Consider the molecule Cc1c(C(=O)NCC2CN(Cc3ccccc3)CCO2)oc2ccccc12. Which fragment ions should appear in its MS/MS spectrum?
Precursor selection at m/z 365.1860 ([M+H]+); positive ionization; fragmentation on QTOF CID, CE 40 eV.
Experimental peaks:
large (above 30% of base peak)	91.055 [C7H7+]
medium (5-30%)	98.061 [C5H8NO+], 143.082 [C6H11N2O2+], 159.045 [C10H7O2+]
small (below 5%)	190.123 [C12H16NO+]
Collision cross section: 195.1
